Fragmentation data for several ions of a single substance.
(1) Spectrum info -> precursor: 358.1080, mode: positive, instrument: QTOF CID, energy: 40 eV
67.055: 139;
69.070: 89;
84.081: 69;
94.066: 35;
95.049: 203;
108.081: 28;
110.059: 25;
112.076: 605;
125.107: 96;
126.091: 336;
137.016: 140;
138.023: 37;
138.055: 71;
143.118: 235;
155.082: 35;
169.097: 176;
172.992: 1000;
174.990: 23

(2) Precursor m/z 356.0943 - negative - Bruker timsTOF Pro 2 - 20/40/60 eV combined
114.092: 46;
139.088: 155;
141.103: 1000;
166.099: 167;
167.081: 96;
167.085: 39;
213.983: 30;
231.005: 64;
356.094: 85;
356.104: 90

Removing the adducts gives 357.1007 from 358.1080 as [M+H]+; 357.1016 from 356.0943 as [M-H]-.
Question: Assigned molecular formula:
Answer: C16H21Cl2N3O2
Question: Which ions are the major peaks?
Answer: from the [M+H]+ precursor, 172.992 C8H7Cl2+, 143.118 C7H15N2O+, 126.091 C7H12NO+, 112.076 C6H10NO+, 95.049 C6H7O+
Question: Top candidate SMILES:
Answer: CNC(=O)C1CCCC1NC(=O)NC(C)c1ccc(Cl)cc1Cl
